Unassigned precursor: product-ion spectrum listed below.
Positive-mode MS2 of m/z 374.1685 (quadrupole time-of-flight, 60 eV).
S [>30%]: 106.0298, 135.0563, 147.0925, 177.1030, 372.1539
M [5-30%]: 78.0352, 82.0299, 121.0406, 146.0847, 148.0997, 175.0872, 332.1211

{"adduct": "[M+H]+", "neutral_mass": "373.1602", "formula": "C20H21F2N3O2", "groups": "amide; aniline nitrogen; benzene ring; pyridine; morpholine; pyrrolidine; aryl fluoride", "smiles": "O=C(c1ccc(N2CCCC2)nc1)N1CCOC(c2ccc(F)c(F)c2)C1"}
